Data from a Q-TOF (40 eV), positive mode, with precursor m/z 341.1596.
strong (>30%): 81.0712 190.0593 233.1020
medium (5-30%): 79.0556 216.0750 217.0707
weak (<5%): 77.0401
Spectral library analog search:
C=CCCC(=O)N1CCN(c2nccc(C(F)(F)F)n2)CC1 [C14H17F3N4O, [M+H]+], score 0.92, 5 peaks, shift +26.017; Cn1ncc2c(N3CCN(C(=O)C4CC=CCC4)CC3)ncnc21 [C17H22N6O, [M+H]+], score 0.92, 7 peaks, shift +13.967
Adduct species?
[M+H]+
Enter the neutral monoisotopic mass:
340.1511
So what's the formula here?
C16H19F3N4O
Major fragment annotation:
233.1020 C9H12F3N4+; 190.0593 C7H7F3N3+; 81.0712 C6H9+
What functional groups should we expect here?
amide, piperazine, pyrimidine, trifluoromethyl
Best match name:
2-[4-(cyclohex-3-ene-1-carbonyl)piperazin-1-yl]-4-(trifluoromethyl)pyrimidine
Propose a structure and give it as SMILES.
O=C(C1CC=CCC1)N1CCN(c2nccc(C(F)(F)F)n2)CC1
